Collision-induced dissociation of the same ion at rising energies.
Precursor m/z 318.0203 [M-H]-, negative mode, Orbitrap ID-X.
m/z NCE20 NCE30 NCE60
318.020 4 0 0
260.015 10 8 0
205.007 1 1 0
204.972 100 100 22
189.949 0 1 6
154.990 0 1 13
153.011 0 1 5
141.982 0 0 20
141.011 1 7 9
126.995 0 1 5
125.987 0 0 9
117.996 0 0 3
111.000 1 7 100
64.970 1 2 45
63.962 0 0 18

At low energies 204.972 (C7H6ClO3S-) dominates the spectrum; 111.000 (C6H4Cl-) does so at high energies.
FRAGMENTS: 204.972 C7H6ClO3S-, 111.000 C6H4Cl-, 64.970 HO2S-, 63.962 O2S-
FORMULA: C12H14ClNO5S
SMILES: C=CCN(CC(=O)O)S(=O)(=O)c1ccc(OC)c(Cl)c1
